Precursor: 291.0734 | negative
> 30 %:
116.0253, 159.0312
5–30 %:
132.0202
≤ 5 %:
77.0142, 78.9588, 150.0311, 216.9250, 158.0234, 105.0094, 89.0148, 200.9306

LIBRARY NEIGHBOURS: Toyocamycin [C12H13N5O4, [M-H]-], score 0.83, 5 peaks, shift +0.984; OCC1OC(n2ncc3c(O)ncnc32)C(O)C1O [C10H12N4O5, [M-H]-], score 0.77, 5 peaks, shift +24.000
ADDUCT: [M-H]-
NEUTRAL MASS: 292.0808
FORMULA: C12H12N4O5
FRAGMENTS: 159.0312 C7H3N4O-; 132.0202 C6H2N3O-; 116.0253 C6H2N3-
CLASS: Nucleosides, nucleotides, and analogues / Pyrrolopyrimidine nucleosides and nucleotides
SMILES: N#Cc1cn(C2OC(CO)C(O)C2O)c2nc[nH]c(=O)c12
NAME: Jaspamycin
INSTRUMENT: Orbitrap ID-X
COLLISION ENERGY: NCE 60
